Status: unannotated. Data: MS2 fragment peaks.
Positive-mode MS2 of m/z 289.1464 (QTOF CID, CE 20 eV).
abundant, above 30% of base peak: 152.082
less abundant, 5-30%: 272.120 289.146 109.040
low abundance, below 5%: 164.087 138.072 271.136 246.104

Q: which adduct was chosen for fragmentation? [M+H]+
What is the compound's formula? C15H17FN4O
Number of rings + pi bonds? 9
Proposed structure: O=C(c1ccnn1C)N1CCNCC1c1cccc(F)c1
